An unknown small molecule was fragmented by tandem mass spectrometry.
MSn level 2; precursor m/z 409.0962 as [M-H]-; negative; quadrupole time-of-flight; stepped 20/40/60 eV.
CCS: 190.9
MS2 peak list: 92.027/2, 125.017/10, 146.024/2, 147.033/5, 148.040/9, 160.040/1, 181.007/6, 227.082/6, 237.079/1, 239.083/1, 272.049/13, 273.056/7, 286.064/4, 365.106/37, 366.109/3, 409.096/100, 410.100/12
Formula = C22H19ClN2O4
Name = 3-(3-chlorophenyl)-2-({3-[(pyridin-3-yl)methoxy]phenyl}formamido)propanoic acid
Smiles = O=C(NC(Cc1cccc(Cl)c1)C(=O)O)c1cccc(OCc2cccnc2)c1
